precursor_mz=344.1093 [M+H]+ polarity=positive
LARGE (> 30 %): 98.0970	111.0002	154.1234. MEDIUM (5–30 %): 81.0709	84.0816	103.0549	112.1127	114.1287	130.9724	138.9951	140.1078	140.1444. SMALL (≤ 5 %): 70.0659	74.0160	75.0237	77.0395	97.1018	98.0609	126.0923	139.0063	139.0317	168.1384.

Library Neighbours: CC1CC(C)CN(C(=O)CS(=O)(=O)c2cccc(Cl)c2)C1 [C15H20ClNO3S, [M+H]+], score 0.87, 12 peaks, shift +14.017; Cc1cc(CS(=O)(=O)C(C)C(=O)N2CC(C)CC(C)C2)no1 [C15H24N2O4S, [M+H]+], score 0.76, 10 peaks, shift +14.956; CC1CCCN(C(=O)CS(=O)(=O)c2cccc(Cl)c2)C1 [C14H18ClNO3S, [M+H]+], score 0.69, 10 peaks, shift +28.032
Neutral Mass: 343.1009
Candidate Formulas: C10H18FN3O9 (-2.0 ppm), C16H22ClNO3S (+3.3 ppm), C11H20ClF2N5OS (-7.3 ppm); 72 CHNOPSFCl formulas within 10 ppm
Formula: C16H22ClNO3S
Fragments: 154.1234 C9H16NO+; 140.1078 C8H14NO+; 114.1287 C7H16N+; 112.1127 C7H14N+; 111.0002 C6H4Cl+; 98.0970 C6H12N+; 84.0816 C5H10N+; 81.0709 C6H9+
Groups: amide, sulfone, benzene ring, piperidine, aryl chloride
Smiles: CC1CC(C)CN(C(=O)C(C)S(=O)(=O)c2ccccc2Cl)C1
Instrument: Bruker timsTOF Pro 2
Collision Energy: 60 eV
Ccs: 170.9
